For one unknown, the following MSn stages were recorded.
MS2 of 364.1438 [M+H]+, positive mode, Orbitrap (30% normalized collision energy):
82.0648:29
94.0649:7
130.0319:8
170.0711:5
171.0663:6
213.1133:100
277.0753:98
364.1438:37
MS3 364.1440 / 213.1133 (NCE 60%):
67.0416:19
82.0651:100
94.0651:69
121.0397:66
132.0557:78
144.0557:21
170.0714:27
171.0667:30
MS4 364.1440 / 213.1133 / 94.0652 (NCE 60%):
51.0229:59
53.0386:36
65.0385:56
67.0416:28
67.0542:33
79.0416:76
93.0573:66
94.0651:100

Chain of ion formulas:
C16H22N5O3S+, minus C4H9NO3S gives C12H13N4+, minus C6H5N3 gives C6H8N+
Q: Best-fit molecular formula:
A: C16H21N5O3S
Q: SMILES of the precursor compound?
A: N#Cc1ccc(N2CC3CCN(S(=O)(=O)N4CCOCC4)C3C2)nc1
Q: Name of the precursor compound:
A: 6-[1-(morpholine-4-sulfonyl)-octahydropyrrolo[2,3-c]pyrrol-5-yl]pyridine-3-carbonitrile
